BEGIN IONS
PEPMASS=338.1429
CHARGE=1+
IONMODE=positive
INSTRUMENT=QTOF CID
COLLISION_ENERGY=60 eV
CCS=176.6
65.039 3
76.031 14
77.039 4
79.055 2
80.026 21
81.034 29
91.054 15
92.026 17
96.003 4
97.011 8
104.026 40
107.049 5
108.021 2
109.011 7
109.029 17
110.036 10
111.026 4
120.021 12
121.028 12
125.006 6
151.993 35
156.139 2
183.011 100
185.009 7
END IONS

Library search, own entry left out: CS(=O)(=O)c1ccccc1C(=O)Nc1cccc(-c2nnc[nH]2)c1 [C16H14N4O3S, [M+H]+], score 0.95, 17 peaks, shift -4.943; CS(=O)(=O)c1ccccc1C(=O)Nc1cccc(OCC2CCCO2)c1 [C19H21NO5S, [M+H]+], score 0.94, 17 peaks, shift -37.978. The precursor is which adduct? [M+H]+. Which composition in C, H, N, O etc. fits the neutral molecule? C17H23NO4S. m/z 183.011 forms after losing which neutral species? C9H17NO. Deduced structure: CS(=O)(=O)c1ccccc1C(=O)N1CCC(C2CCOC2)CC1. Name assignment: 1-(2-methanesulfonylbenzoyl)-4-(oxolan-3-yl)piperidine.
